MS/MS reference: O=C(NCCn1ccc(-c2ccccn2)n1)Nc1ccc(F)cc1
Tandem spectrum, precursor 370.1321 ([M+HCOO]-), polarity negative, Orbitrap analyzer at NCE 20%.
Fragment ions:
- 41.9980	46
- 44.9977	124
- 110.0406	947
- 144.0560	456
- 179.0618	373
- 324.1256	999
